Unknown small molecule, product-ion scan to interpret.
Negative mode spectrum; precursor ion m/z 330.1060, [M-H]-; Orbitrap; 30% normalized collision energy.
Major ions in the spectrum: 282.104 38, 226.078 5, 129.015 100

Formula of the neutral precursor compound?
C17H15F2N3O2
What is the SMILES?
CCn1c(NC(=O)COc2ccc(F)cc2F)nc2ccccc21
